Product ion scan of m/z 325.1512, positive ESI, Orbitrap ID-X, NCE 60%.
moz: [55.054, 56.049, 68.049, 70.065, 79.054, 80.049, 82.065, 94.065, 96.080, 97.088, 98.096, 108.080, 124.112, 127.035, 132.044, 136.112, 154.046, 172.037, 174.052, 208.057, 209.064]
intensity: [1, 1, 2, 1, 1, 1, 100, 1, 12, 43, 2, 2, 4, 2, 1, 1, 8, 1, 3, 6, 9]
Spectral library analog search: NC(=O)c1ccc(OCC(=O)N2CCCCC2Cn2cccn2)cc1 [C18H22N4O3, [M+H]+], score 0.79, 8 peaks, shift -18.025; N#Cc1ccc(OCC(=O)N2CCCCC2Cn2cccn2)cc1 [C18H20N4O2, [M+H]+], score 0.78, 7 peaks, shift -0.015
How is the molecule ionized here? [M+H-H2O]+
Possible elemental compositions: C13H28FN2O3PS (+0.8 ppm), C17H21F3N2O2 (-3.0 ppm), C23H19FN2 (+3.7 ppm), C13H17F3N8 (+4.9 ppm); 28 CHNOPSFCl formulas within 5 ppm
Q: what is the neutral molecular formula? C17H21F3N2O2
What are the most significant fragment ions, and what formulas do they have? 97.088 C6H11N+, 96.080 C6H10N+, 82.065 C5H8N+
What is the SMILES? CC1(O)CCCN(C2CCN(c3ccccc3C(F)(F)F)C2=O)C1
